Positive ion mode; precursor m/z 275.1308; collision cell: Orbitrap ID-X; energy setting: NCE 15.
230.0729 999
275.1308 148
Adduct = [M+H]+
Formula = C16H19ClN2
Fragments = 230.0729 C14H13ClN+
Smiles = c1cccnc1C(CCN(C)C)c1ccc(Cl)cc1
Name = Dexchlorpheniramine
